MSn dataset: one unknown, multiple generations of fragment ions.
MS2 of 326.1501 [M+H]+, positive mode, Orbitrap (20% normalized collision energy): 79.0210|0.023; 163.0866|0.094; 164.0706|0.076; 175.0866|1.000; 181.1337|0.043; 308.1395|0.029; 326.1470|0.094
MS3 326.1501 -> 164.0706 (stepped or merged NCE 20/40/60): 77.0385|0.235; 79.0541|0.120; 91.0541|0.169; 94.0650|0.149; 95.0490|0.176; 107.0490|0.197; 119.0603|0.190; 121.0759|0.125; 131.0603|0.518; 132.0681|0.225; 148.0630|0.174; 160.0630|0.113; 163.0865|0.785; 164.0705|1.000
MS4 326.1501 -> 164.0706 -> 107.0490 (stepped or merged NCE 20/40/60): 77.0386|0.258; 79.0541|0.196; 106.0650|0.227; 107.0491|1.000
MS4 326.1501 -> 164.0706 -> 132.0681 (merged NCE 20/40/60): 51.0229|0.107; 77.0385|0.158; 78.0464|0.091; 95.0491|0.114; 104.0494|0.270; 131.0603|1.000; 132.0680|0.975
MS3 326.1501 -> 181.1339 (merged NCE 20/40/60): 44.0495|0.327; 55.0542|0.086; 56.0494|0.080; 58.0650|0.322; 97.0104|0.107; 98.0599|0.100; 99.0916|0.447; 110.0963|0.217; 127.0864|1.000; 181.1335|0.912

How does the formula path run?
C18H20N3O3+ -(C9H10N2O)-> C9H10NO2+ -(C2H3NO)-> C7H7O+
formula	C18H19N3O3
smiles	Cc1ccc(C(=O)O)cc1NCc1ccc2c(c1)n(C)c(=O)n2C
